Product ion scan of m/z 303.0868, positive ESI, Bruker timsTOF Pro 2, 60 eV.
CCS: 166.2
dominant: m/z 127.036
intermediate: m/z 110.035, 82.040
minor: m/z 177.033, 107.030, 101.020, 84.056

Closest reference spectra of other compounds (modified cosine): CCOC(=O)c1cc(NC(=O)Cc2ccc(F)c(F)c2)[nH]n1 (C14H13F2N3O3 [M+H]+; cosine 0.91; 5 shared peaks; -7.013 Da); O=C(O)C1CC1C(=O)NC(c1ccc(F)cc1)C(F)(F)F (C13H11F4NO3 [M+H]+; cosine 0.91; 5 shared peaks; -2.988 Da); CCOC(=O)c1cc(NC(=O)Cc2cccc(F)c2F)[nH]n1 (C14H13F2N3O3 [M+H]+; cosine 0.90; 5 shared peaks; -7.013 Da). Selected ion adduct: [M+H]+. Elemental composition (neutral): C12H10F4N4O. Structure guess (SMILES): O=C(Nc1cc[nH]n1)NC(c1ccc(F)cc1)C(F)(F)F.
